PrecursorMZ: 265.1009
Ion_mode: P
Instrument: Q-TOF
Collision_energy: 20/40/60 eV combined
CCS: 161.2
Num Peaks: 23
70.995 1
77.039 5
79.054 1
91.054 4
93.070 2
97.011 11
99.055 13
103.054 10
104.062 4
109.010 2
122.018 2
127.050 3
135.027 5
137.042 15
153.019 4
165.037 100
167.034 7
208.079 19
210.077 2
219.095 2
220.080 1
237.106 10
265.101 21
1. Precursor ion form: [M+H]+
2. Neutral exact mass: 264.0932
3. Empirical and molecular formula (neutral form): C13H16N2O2S
4. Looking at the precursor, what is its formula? C13H17N2O2S+
5. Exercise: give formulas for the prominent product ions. 208.079 C11H14NOS+, 165.037 C9H9OS+, 137.042 C8H9S+
6. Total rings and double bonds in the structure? 7
7. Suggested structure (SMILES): O=C1CN(C(=O)c2csc3c2CCCC3)CCN1
